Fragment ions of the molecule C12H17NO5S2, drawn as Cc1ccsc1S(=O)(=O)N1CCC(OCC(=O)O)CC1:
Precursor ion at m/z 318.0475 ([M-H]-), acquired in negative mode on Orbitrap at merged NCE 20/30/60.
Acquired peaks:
(63.962 6) [O2S-]
(64.970 4) [HO2S-]
(71.050 10) [C4H7O-]
(72.993 6) [C2HO3-]
(75.008 37) [C2H3O3-]
(77.965 35) [NO2S-]
(97.011 27) [C5H5S-]
(129.055 12) [C6H9O3-]
(160.973 5) [C5H5O2S2-]
(175.984 84) [C5H6NO2S2-]
(260.042 23) [C10H14NO3S2-]
(318.047 100) [C12H16NO5S2-]
